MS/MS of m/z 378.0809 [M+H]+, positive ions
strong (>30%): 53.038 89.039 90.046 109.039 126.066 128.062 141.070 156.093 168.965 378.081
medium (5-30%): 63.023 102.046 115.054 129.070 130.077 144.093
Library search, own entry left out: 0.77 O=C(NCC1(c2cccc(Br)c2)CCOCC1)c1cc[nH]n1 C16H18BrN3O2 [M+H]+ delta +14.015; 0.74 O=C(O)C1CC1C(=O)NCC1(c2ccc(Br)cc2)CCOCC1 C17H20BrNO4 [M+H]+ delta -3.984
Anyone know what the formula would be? C17H20BrN3O2
Tentative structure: Brc1cccc(C2(CNc3nnc(C4CC4)o3)CCOCC2)c1
Instrument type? Orbitrap ID-X, MSn scans merged into one pseudo-MS2
CE: NCE 20/40/45/60 merged
